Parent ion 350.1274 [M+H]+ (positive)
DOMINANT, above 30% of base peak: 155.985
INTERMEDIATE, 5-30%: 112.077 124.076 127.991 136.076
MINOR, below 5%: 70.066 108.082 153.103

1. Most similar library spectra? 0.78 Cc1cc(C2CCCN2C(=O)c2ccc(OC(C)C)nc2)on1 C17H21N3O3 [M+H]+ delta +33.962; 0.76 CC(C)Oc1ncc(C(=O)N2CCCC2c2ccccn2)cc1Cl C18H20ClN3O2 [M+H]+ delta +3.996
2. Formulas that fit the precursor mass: C12H23ClF3N3OS (-0.3 ppm), C15H19N5O3S (-2.1 ppm), C17H20ClN3O3 (+2.3 ppm); 81 CHNOPSFCl formulas within 10 ppm
3. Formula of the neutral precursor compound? C17H20ClN3O3
4. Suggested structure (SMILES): Cc1cc(C2CCCN2C(=O)c2cnc(OC(C)C)c(Cl)c2)on1
5. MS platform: Bruker timsTOF Pro 2
6. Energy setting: 40 eV
7. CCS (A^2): 259.7
